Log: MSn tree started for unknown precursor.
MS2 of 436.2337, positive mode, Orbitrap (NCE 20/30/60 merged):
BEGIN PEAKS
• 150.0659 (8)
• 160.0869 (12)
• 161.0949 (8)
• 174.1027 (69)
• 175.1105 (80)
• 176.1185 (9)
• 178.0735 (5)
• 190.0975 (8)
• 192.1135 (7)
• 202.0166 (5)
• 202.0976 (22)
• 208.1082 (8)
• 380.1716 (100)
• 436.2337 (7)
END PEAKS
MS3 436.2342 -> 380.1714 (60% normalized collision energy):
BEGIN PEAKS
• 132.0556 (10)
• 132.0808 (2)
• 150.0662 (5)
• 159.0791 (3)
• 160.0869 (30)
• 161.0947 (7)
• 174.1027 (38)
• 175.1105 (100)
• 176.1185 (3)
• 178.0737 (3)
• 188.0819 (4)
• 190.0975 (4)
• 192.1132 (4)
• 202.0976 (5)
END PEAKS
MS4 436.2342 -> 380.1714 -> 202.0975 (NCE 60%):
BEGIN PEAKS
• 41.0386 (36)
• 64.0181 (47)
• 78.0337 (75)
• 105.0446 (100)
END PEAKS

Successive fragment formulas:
C24H30N5O3+ -(C4H8)-> C20H22N5O3+ -(C9H10N2O2)-> C11H12N3O+
1. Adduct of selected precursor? [M+H]+
2. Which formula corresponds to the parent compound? C24H29N5O3
3. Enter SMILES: Cc1nn(C(C)(C)C)c2nc(C(C)C)cc(C(=O)Nc3ccc4c(c3)OCC(=O)N4C)c12
